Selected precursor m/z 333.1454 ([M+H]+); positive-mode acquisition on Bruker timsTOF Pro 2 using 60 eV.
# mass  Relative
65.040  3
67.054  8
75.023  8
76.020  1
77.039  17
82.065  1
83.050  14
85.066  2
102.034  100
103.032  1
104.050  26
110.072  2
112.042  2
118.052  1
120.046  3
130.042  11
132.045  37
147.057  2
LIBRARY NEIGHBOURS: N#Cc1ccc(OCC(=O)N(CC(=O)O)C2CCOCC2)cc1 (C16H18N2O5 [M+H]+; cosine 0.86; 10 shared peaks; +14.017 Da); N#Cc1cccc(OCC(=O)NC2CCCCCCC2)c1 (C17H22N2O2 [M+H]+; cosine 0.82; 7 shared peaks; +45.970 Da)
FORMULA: C17H20N2O5
PRECURSOR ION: C17H21N2O5+
FRAGMENTS: 132.045 C8H6NO+; 104.050 C7H6N+; 102.034 C7H4N+; 83.050 C5H7O+; 77.039 C6H5+
NAME: 3-[2-(4-cyanophenoxy)-N-(oxan-4-yl)acetamido]propanoic acid
SMILES: N#Cc1ccc(OCC(=O)N(CCC(=O)O)C2CCOCC2)cc1
